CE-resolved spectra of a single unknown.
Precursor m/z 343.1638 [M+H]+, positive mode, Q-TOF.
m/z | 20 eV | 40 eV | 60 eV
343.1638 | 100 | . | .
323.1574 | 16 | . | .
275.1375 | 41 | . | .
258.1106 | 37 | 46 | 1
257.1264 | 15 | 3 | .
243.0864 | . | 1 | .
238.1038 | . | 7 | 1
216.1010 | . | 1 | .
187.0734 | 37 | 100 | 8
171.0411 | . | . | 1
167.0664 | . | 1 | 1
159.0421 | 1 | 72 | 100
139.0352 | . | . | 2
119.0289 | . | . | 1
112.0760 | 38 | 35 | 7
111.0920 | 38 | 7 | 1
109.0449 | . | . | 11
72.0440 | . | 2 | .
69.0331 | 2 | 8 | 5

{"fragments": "323.1574 C17H21F2N2O2+; 275.1375 C13H18F3N2O+; 258.1106 C13H15F3NO+; 257.1264 C13H16F3N2+; 187.0734 C10H10F3+; 112.0760 C6H10NO+; 111.0920 C6H11N2+; 109.0449 C7H6F+", "formula": "C17H21F3N2O2", "smiles": "C1CC1C(=O)NCCNC(=O)C(C)(C)c1cccc(C(F)(F)F)c1", "name": "N-[2-(cyclopropylformamido)ethyl]-2-methyl-2-[3-(trifluoromethyl)phenyl]propanamide"}
